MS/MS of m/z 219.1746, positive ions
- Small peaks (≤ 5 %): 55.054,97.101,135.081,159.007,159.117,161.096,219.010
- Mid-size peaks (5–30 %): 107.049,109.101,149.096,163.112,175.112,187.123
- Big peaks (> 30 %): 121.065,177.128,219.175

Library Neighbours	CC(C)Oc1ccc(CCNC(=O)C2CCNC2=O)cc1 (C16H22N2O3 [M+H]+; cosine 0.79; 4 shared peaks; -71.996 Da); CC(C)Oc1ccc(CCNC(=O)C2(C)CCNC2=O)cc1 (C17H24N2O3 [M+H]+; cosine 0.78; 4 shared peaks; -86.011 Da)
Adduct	[M+H]+
Candidate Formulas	C15H22O (+1.2 ppm), C12H23FO2 (-4.1 ppm)
Formula	C15H22O
Precursor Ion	C15H23O+
Fragments	177.128 C12H17O+, 163.112 C11H15O+, 149.096 C10H13O+, 121.065 C8H9O+, 107.049 C7H7O+
Class	Sesquiterpenoids
Np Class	Terpenoids > Sesquiterpenoids > Aristolane sesquiterpenoids
Groups	ketone
Smiles	CC1CCCC2=CC(=O)C3C(C3(C)C)C21C
Name	Aristolone
Instrument	Orbitrap ID-X
Collision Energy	20% (normalized)
